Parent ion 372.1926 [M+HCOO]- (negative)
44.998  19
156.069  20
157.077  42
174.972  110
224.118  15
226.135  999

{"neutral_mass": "327.1947", "formula": "C19H25N3O2", "fragments": "226.135 C14H16N3-; 157.077 C10H9N2-", "rdbe": "9", "instrument": "Orbitrap ID-X", "collision_energy": "NCE 60"}
